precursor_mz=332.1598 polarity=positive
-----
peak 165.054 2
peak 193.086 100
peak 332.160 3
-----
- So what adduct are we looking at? [M+H]+
- Formula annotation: C17H21N3O4
- Which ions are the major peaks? 193.086 C11H13O3+
- SMILES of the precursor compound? CCOc1ccc(C(=O)NCCn2ncccc2=O)cc1OCC
- MS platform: Orbitrap ID-X
- Energy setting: NCE 20
